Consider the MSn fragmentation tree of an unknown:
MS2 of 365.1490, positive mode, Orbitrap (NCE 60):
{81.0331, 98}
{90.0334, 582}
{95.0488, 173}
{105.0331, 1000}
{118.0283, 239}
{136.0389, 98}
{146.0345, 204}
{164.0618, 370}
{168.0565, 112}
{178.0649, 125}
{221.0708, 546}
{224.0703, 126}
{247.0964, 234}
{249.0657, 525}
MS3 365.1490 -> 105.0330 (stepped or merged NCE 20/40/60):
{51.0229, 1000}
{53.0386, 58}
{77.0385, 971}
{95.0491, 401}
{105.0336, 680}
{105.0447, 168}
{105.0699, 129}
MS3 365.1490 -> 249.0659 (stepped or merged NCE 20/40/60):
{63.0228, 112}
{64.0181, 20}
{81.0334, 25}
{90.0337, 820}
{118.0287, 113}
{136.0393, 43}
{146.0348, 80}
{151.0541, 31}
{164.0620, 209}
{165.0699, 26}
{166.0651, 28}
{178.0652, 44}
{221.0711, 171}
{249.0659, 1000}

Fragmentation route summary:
C21H21N2O4+ -(C14H16N2O3)-> C7H5O+
C21H21N2O4+ -(C6H12O2)-> C15H9N2O2+
adduct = [M+H]+
formula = C21H20N2O4
smiles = CC(C)(C)C(=O)COC(=O)c1cccc(-c2nnc(-c3ccccc3)o2)c1
